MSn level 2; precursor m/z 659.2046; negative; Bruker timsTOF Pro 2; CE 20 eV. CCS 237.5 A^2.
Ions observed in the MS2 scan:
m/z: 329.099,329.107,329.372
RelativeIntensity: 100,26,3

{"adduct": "[2M-H]-", "formula": "C12H13F3N6O2"}
